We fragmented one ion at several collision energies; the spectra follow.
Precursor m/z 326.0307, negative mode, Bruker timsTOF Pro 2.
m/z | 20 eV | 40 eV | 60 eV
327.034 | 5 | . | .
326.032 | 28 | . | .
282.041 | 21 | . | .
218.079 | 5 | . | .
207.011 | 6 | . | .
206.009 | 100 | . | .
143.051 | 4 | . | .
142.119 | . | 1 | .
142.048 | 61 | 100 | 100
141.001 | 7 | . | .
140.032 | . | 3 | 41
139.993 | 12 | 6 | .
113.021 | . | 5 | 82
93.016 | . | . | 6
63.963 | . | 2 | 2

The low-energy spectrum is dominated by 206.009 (C7H6F2NO2S-), the high-energy spectrum by 142.048 (C7H6F2N-).
1. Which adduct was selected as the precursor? [M-H]-
2. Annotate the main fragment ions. 282.041 C13H10F2NO2S-; 206.009 C7H6F2NO2S-; 142.048 C7H6F2N-; 140.032 C7H4F2N-; 139.993 C6H4O2S-; 113.021 C6H3F2-
3. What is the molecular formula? C14H11F2NO4S
4. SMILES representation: CN(c1ccc(F)c(F)c1)S(=O)(=O)c1cccc(C(=O)O)c1
